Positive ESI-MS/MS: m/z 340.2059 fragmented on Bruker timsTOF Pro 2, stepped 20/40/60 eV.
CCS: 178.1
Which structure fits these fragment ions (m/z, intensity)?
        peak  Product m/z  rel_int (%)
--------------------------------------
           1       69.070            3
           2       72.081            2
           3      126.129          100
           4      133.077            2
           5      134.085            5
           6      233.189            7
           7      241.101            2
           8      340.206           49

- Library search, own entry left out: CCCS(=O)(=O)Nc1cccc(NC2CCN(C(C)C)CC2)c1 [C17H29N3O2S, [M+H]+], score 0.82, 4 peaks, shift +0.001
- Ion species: [M+H]+
- Which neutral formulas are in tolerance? C17H29N3O2S (+1.7 ppm), C15H31FNO4P (+3.4 ppm), C13H29N3O7 (-5.7 ppm), C18H30NO3P (+6.8 ppm), C12H27F2N7S (-9.0 ppm); 27 CHNOPSFCl formulas within 10 ppm
- Identify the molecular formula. C17H29N3O2S
- What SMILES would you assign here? CCCS(=O)(=O)Nc1cccc(NC2CCN(CC)C(C)C2)c1
